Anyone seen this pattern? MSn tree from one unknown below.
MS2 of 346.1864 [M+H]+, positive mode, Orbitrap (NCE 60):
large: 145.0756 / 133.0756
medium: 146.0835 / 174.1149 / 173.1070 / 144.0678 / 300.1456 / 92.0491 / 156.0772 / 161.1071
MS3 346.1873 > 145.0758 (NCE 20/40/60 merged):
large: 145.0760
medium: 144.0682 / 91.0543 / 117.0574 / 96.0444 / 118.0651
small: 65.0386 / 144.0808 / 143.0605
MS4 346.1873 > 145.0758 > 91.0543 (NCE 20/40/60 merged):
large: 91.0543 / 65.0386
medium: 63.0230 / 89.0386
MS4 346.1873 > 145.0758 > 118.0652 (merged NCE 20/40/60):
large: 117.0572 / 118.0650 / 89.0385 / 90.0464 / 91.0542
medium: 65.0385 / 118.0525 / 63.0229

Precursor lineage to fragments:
C17H24N5O3+ -(C8H15N3O3)-> C9H9N2+ -(C2H2N2)-> C7H7+
C17H24N5O3+ -(C8H15N3O3)-> C9H9N2+ -(CHN)-> C8H8N+
{"formula": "C17H23N5O3", "smiles": "COc1cc(OC)nc(NCc2ccnc(N3CCCC(O)C3)c2)n1"}
